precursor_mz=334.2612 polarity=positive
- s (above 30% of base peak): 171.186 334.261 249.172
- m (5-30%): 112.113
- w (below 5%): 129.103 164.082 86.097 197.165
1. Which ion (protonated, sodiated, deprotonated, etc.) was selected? [M+H]+
2. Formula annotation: C18H31N5O
3. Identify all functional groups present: tertiary amine; urea; piperidine; imidazole
4. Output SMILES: CCCN(CCN1CCCCC1)C(=O)NC1CCc2[nH]cnc2C1
5. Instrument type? Bruker timsTOF Pro 2
6. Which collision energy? 20 eV
7. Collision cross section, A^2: 182.7
